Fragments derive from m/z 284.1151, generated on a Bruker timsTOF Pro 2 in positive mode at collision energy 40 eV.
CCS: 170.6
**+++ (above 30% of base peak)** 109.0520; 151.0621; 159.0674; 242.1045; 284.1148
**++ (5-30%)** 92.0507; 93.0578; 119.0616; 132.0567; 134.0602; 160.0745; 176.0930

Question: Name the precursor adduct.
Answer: [M+H]+
Question: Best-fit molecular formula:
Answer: C14H13N5O2
Question: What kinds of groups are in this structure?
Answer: amide; benzene ring; pyrimidine
Question: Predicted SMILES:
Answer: CC(=O)Nc1ccc(Oc2cc(C)nc3ncnn23)cc1
